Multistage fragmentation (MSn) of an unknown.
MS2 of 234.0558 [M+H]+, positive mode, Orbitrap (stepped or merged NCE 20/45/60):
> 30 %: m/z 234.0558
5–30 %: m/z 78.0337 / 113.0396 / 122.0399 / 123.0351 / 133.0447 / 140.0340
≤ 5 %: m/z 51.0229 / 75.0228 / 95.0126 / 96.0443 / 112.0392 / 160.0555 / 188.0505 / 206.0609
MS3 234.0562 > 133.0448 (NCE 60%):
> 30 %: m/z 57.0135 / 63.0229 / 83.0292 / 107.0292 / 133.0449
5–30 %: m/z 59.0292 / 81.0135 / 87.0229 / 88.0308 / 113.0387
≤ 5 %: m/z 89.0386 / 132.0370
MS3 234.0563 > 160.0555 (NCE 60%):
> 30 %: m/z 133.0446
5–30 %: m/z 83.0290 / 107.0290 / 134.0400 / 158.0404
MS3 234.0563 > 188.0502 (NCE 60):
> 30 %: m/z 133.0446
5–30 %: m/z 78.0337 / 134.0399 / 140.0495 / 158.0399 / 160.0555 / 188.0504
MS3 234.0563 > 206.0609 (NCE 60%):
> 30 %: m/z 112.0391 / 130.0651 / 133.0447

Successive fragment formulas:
C12H9FNO3+ -(C2H2O3)-> C10H7FN+
C12H9FNO3+ -(CH2O2)-> C11H7FNO+
C12H9FNO3+ -(CO)-> C11H9FNO2+
FORMULA: C12H8FNO3
SMILES: O=C(O)c1ccc(=O)n(-c2ccc(F)cc2)c1
